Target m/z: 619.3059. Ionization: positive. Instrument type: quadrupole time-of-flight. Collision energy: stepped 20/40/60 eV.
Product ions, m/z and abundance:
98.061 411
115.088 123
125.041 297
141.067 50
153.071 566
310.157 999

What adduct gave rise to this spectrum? [2M+H]+
Neutral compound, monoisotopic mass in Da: 309.1489
Identify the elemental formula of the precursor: C30H41F2N6O6+
Peak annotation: 310.157 C15H21FN3O3+, 153.071 C9H10FO+, 98.061 C5H8NO+
Fragment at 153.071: C9H10FO+
Provide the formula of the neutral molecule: C15H20FN3O3
How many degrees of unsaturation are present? 7
Detected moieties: lactam; urea; benzene ring; aryl fluoride
Which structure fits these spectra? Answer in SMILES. C(=O)(NCc1ccc(OCC)c(F)c1)NC1CC(=O)N(C)C1
